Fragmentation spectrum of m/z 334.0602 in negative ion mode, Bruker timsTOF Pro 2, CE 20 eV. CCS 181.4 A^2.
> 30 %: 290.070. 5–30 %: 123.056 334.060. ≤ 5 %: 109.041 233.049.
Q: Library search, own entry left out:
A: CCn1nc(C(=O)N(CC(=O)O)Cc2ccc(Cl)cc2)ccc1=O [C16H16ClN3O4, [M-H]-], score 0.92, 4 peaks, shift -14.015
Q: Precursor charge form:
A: [M-H]-
Q: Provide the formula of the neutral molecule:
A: C15H14ClN3O4
Q: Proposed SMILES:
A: Cn1nc(C(=O)N(CC(=O)O)Cc2ccc(Cl)cc2)ccc1=O
